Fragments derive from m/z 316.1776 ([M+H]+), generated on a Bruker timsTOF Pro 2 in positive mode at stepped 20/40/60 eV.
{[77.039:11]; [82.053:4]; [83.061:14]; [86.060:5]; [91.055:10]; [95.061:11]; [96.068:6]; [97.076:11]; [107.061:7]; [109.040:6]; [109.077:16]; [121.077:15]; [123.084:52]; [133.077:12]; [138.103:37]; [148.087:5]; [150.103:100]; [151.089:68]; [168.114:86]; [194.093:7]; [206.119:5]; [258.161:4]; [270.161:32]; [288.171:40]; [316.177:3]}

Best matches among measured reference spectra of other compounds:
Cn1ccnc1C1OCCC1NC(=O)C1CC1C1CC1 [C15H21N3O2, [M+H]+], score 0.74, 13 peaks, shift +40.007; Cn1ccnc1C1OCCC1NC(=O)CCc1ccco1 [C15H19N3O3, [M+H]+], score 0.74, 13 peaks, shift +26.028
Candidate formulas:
C13H22FN5O3 (-1.1 ppm), C16H21N5O2 (+2.5 ppm), C10H26ClN5O4 (+9.5 ppm); 23 CHNOPSFCl formulas within 10 ppm
Formula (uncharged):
C16H21N5O2
Major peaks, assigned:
288.171 C16H22N3O2+, 270.161 C16H20N3O+, 168.114 C8H14N3O+, 150.103 C8H12N3+, 138.103 C7H12N3+
Resolved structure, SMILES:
C#CCCC1(CCC(=O)NC2CCOC2c2nccn2C)N=N1
